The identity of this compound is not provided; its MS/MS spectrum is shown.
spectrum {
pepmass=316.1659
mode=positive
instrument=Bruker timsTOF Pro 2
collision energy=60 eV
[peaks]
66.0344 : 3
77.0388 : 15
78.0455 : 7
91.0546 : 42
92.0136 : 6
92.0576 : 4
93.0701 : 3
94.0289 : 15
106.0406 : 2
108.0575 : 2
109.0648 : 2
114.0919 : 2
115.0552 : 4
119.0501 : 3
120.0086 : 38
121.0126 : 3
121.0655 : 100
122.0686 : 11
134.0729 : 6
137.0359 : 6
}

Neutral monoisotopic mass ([M+H]+): 316.1659 - 1.0073 = 315.1586 Da
10 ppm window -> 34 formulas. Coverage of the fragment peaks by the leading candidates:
C17H21N3O3 +1.1 ppm, 99%
C11H22N7O2P +4.3 ppm, 100%
C10H18FN9O2 +5.9 ppm, 100%
Fragment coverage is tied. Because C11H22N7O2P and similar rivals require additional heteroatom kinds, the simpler C17H21N3O3 is chosen (+1.1 ppm; RDBE 9).
Interpreting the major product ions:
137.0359 C6H5N2O2+, loss of C11H17NO
134.0729 C7H8N3+, loss of C10H14O3
121.0655 C8H9O+, loss of C9H13N3O2; methoxybenzyl
120.0086 C6H2NO2+, loss of C11H20N2O
115.0552 C9H7+, loss of C8H15N3O3
94.0289 C5H4NO+, loss of C12H18N2O2
92.0136 C5H2NO+, loss of C12H20N2O2
91.0546 C7H7+, loss of C10H15N3O3; benzyl/tropylium
77.0388 C6H5+, loss of C11H17N3O3; phenyl
Interpreted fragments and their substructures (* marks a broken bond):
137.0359 *C(=O)c1cc(C(N)=O)c[nH]1
121.0655 *Cc1ccc(OC)cc1
120.0086 *C(=O)c1c[nH]c(C(*)=O)c1
115.0552 *c1ccc(CC(*)C)cc1
These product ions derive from COc1ccc(CC(C)N(C)C(=O)c2cc(C(N)=O)c[nH]2)cc1, molecular formula C17H21N3O3.
